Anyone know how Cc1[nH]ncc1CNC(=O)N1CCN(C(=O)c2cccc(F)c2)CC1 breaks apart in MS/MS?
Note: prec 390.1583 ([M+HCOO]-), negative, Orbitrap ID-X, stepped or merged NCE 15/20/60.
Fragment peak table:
[
peak 41.998 10 <CNO->
peak 44.998 100
peak 207.093 4 <C11H12FN2O->
peak 250.099 13 <C12H13FN3O2->
peak 301.147 7
peak 344.152 11 <C17H19FN5O2->
]
